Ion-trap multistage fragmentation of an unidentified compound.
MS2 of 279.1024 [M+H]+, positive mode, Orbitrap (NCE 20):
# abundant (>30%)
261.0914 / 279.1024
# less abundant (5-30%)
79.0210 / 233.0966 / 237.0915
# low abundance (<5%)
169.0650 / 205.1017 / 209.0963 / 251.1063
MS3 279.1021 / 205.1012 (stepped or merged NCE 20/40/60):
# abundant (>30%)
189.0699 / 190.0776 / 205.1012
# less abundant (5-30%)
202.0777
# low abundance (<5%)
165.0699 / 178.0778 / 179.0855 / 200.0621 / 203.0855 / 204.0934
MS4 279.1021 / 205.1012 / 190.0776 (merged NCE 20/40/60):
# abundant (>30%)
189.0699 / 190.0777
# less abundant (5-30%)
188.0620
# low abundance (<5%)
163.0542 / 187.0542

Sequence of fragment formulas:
C18H15O3+, minus C2H2O3 gives C16H13+, minus CH3 gives C15H10+
Which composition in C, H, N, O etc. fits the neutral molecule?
C18H14O3
SMILES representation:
Cc1cccc2c3c(ccc12)C1=C(C(=O)C3=O)C(C)CO1
Known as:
Dihydrotanshinone I
Which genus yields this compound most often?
Salvia
